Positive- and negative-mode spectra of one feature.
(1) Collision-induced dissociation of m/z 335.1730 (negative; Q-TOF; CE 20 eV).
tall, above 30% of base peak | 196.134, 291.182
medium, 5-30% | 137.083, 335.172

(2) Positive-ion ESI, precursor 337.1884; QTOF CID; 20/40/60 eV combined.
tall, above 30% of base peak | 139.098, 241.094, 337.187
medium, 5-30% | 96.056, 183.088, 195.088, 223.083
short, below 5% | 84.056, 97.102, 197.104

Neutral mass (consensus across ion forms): 336.1803 from 335.1730 as [M-H]-, 336.1811 from 337.1884 as [M+H]+
FORMULA	C16H24N4O4
FRAGMENTS	from the [M+H]+ precursor, 241.094 C9H13N4O4+, 195.088 C8H11N4O2+, 183.088 C7H11N4O2+, 139.098 C6H11N4+, 96.056 C4H6N3+
SMILES	Cc1nnc2n1CC(C(=O)O)N(C(=O)COC1CCCCC1C)C2
